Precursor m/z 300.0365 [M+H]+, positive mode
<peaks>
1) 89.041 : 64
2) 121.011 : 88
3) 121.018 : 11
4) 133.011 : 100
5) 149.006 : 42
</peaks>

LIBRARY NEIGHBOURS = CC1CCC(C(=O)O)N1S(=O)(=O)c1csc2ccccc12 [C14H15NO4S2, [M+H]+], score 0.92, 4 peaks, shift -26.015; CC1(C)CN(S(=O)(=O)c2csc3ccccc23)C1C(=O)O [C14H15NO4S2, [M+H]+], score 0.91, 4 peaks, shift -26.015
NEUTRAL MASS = 299.0286
FORMULA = C12H13NO4S2
FRAGMENTS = 133.011 C8H5S+, 121.018 C3H7NO2S+
GROUPS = carboxylic acid, sulfonamide, benzene ring, thiophene
SMILES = CC(C(=O)O)N(C)S(=O)(=O)c1csc2ccccc12
INSTRUMENT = Bruker timsTOF Pro 2
COLLISION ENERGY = 60 eV
CCS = 157.9
